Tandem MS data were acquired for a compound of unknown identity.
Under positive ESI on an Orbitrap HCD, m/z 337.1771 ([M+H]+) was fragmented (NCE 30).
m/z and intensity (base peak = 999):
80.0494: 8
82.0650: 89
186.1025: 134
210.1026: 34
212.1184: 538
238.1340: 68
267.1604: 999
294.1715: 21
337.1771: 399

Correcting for [M+H]+, the parent compound comes out at 337.1771 - 1.0073 = 336.1698 Da.
Formula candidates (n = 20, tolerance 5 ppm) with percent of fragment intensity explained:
C18H20N6O -0.1 ppm, 100%
C10H24N8O3S +1.8 ppm, 100%
C15H21FN6O2 -3.5 ppm, 95%
Parsimony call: C18H20N6O (-0.1 ppm, RDBE 12) beats C10H24N8O3S, which covers the fragments equally but needs more heteroatom kinds.
Peak-by-peak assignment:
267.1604 C16H19N4+, loss of C2H2N2O
238.1340 C15H16N3+, loss of C3H5N3O
212.1184 C13H14N3+, loss of C5H7N3O
210.1026 C13H12N3+, loss of C5H9N3O
186.1025 C11H12N3+, loss of C7H9N3O
82.0650 C5H8N+, loss of C13H13N5O
The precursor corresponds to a C18H20N6O species with structure Cc1ccccc1-c1ccc(N2CCN(Cc3nnco3)CC2)nn1.
